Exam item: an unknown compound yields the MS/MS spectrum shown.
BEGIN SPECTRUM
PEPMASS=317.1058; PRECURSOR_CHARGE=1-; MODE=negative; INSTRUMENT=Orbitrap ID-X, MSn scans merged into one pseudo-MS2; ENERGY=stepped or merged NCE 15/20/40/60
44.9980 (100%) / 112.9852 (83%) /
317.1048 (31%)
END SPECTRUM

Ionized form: [M+Cl]-
What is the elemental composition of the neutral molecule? C17H18N2O2
Best-matching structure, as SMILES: C1COCC1NC(=O)c1cncc(-c2cccc(C)c2)c1
Chemical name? 5-(3-methylphenyl)-N-(oxolan-3-yl)pyridine-3-carboxamide
